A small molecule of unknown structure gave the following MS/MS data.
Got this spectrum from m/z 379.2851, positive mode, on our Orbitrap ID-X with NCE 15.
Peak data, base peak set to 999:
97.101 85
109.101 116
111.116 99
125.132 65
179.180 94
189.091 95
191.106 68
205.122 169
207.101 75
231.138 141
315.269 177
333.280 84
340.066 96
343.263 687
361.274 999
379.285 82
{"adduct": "[M+H-H2O]+", "neutral_mass": "396.2876", "precursor_ion": "C23H39O4+", "fragments": "361.274 C23H37O3+, 343.263 C23H35O2+, 315.269 C22H35O+", "neutral_losses": "H2O (water) to 361.274; H4O2 (two waters) to 343.263", "formula": "C23H40O5", "rdbe": "4", "class": "Lipids and lipid-like molecules > Prenol lipids > Diterpenoids", "groups": "carboxylic acid, alcohol", "name": "Radiclonic acid", "smiles": "CCC(C)CC(C)CC(CO)CC(C)C=C(C)C=C(CC(C)C(=O)O)C(=O)O"}
